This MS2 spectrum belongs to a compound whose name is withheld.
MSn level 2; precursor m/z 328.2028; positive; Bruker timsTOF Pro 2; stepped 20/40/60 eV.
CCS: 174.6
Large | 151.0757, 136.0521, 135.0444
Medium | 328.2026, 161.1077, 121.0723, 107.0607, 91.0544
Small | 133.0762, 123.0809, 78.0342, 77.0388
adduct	[M+H]+
formula	C19H25N3O2
smiles	COc1cccc(CNC2CCN(c3ccccn3)CC2)c1OC
